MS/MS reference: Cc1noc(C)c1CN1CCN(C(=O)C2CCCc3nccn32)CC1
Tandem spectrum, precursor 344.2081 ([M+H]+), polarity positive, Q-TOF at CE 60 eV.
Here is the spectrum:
major (30-100%): [121.0768 [C7H9N2+]]
moderate (5-30%): [81.0458 [C4H5N2+] 106.0534 [C6H6N2+] 107.0609 [C6H7N2+] 110.0607 [C6H8NO+] 119.0613 [C7H7N2+] 149.0719 [C8H9N2O+] 206.1296 [C11H16N3O+]]
Collision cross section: 191.3
